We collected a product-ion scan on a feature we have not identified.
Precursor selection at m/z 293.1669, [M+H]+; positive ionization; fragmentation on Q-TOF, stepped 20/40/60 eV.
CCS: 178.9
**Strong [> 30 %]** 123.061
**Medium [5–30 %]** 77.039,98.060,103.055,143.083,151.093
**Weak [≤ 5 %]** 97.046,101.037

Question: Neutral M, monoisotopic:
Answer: 292.1587
Question: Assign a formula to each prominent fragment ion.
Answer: 151.093 C10H12F+; 143.083 C6H11N2O2+; 123.061 C8H8F+
Question: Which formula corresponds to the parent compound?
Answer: C16H21FN2O2
Question: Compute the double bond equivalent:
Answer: 7
Question: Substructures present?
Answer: amide; lactam; benzene ring; aryl fluoride
Question: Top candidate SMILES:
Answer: c1(C)ccc(C(CC)NC(=O)C2CCCC(=O)N2)cc1F
